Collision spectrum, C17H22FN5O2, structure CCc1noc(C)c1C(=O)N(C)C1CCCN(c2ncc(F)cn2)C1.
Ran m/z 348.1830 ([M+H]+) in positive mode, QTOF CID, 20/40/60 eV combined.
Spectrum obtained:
mz:
180.094 348.183 152.063 126.047 138.054 96.045 97.020 124.032
Relative:
100 61 36 24 14 8 5 4
assignment:
[C9H11FN3+] [C17H23FN5O2+] [C7H7FN3+] [C5H5FN3+] [C7H8NO2+] - [C4H2FN2+] [C5H3FN3+]
Collision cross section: 180.1
